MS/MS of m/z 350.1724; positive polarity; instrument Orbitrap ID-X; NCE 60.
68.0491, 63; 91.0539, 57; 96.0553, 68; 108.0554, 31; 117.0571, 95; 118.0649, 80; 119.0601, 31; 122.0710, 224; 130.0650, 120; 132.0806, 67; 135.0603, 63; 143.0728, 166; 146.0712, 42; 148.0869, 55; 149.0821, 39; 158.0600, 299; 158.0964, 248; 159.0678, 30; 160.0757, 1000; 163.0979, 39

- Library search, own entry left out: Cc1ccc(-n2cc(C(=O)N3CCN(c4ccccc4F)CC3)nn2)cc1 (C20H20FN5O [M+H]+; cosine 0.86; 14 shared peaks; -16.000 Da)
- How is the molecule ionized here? [M+H]+
- So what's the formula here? C18H19N7O
- Detected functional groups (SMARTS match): amide; benzene ring; piperazine; pyrimidine
- Deduced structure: Cc1ccc(-n2cc(C(=O)N3CCN(c4ncccn4)CC3)nn2)cc1
